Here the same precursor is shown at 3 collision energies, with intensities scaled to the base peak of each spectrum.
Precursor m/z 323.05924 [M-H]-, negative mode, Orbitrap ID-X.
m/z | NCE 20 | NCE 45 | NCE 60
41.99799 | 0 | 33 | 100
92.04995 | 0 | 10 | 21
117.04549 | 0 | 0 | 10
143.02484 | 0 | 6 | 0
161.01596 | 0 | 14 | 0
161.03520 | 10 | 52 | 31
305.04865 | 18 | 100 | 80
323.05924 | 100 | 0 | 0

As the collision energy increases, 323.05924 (C18H12ClN2O2-) gives way to 41.99799 (CNO-) as the dominant ion.
1. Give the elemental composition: C18H13ClN2O2
2. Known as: N-[2-(aminocarbonyl)phenyl]-5-chloro-1-naphthamide
3. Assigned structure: NC(=O)c1ccccc1NC(=O)c1cccc2c(Cl)cccc12
